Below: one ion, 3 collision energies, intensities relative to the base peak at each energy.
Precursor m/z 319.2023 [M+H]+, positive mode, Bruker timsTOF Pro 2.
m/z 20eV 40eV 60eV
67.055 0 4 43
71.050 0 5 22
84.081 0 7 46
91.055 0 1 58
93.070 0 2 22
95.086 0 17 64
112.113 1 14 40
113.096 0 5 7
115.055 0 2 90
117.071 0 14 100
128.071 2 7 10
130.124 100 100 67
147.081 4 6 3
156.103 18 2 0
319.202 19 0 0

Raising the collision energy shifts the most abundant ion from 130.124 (C7H16NO+) to 117.071 (C9H9+).
Main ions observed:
156.103 C8H14NO2+, 130.124 C7H16NO+, 128.071 C6H10NO2+, 117.071 C9H9+, 115.055 C9H7+, 112.113 C7H14N+, 95.086 C7H11+, 93.070 C7H9+
Give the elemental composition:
C18H26N2O3
Enter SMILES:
O=C(NCc1cccc2c1CCOC2)N1CCCCC1CCO
